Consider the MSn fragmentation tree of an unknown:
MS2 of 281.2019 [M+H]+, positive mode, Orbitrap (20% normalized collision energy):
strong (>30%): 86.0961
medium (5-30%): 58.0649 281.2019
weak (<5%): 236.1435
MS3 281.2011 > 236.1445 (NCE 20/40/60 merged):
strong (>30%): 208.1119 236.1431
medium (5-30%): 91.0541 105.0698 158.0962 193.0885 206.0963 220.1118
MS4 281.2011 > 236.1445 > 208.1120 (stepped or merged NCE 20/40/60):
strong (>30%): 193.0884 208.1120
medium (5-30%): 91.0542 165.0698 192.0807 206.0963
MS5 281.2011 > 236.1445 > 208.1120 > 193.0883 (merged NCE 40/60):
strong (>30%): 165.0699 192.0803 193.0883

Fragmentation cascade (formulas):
C19H25N2+ -(C2H7N)-> C17H18N+ -(C2H4)-> C15H14N+ -(CH3)-> C14H11N+
Formula	C19H24N2
Class	Dibenzazepines
Name	imipramine
Smiles	CN(C)CCCN1c2ccccc2CCc2ccccc21
